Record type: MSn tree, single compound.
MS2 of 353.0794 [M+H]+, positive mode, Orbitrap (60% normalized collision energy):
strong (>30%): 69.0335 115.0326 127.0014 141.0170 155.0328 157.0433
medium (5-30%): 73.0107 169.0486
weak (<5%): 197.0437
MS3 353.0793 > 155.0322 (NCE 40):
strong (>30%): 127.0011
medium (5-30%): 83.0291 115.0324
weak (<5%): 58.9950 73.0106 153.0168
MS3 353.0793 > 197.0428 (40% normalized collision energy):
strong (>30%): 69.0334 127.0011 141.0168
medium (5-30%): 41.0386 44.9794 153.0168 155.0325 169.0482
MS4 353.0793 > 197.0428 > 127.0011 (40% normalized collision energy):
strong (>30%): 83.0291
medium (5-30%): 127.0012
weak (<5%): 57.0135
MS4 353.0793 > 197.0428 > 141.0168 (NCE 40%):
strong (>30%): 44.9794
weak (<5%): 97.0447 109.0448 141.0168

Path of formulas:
C16H18FN2O2S2+ -(C8H10N2O2S)-> C8H8FS+
C16H18FN2O2S2+ -(C6H8N2OS)-> C10H10FOS+ -(C4H6O)-> C6H4FS+
C16H18FN2O2S2+ -(C6H8N2OS)-> C10H10FOS+ -(C3H4O)-> C7H6FS+
- Which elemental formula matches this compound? C16H17FN2O2S2
- Any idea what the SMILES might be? C(C)(=O)c1sc(NC(=O)CCCSc2ccc(F)cc2)nc1C
